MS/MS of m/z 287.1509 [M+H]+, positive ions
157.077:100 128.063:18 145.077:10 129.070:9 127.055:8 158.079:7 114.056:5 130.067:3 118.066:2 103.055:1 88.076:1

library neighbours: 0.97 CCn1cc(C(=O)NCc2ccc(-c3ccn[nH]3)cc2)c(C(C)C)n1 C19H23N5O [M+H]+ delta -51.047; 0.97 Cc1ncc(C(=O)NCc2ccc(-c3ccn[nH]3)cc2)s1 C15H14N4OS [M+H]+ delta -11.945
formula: C15H18N4O2
groups: urea, benzene ring, morpholine, pyrazole
smiles: O=C(NCc1ccc(-c2ccn[nH]2)cc1)N1CCOCC1
instrument: Bruker timsTOF Pro 2
collision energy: 40 eV
ccs: 171.7
